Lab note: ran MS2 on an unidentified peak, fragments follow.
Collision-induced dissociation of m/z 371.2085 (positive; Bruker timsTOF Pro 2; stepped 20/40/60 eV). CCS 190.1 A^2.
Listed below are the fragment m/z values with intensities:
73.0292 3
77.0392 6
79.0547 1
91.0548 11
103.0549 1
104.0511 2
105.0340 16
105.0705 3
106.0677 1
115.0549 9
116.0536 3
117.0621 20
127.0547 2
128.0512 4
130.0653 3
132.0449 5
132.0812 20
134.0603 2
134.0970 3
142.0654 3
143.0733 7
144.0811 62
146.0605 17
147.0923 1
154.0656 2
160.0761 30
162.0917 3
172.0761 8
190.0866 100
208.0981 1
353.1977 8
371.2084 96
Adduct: [M+H]+
Precursor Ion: C20H27N4O3+
Fragments: 190.0866 C11H12NO2+, 160.0761 C10H10NO+, 146.0605 C9H8NO+, 144.0811 C10H10N+, 132.0812 C9H10N+
Formula: C20H26N4O3
Rdbe: 10
Smiles: c1cccc(C(=O)NC2CC(Cn3cccn3)CC2O)c1N1CCOCC1
